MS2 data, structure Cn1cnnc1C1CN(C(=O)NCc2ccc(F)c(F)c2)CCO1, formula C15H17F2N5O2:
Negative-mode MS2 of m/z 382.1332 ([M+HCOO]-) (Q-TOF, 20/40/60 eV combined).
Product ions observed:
ions:
- mz: 81.0339
  i: 5
- mz: 82.0419
  i: 35
- mz: 84.0465
  i: 60
  label: "C4H6NO-"
- mz: 96.0557
  i: 3
  label: "C4H6N3-"
- mz: 106.0414
  i: 4
  label: "C5H4N3-"
- mz: 124.0513
  i: 17
  label: "C5H6N3O-"
- mz: 137.0832
  i: 2
  label: "C6H9N4-"
- mz: 167.0938
  i: 99
  label: "C7H11N4O-"
- mz: 336.1290
  i: 100
  label: "C15H16F2N5O2-"
- mz: 337.1222
  i: 3
CCS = 185.2
